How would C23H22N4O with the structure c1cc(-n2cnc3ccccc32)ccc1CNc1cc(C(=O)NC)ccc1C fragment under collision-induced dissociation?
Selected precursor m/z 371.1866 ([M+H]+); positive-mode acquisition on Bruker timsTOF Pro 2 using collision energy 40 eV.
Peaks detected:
low abundance, below 5%: m/z 371.188,297.126
less abundant, 5-30%: m/z 340.145,312.150
abundant, above 30% of base peak: m/z 208.100,207.092
